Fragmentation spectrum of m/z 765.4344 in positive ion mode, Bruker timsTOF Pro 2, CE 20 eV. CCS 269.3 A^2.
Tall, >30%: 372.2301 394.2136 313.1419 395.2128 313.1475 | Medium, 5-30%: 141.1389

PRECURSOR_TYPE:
[2M+Na]+
Exact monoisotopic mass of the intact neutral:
371.2209
Predicted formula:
C21H29N3O3
Molecular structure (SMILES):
Cc1c(C)cccc1C(=O)N1CCC2C(CCCN2C(=O)CNC(C)=O)C1
Can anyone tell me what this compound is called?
N-{2-[6-(2,3-dimethylbenzoyl)-decahydro-1,6-naphthyridin-1-yl]-2-oxoethyl}acetamide
